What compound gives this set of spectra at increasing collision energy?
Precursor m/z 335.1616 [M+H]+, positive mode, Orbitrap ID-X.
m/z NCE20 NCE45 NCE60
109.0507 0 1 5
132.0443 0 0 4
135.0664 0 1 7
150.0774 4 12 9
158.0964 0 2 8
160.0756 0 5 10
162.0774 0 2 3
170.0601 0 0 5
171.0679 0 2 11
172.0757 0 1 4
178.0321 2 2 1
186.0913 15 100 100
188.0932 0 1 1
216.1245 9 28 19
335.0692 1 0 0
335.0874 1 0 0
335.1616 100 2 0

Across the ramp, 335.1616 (C18H19N6O+) is the base peak at the low end and 186.0913 (C12H12NO+) at the high end.
- What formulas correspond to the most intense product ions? 216.1245 C11H14N5+; 186.0913 C12H12NO+; 171.0679 C11H9NO+; 150.0774 C6H8N5+
- State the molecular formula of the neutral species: C18H18N6O
- Tentative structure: Cc1nnc2c(N3CCCC(c4nc5ccccc5o4)C3)nccn12
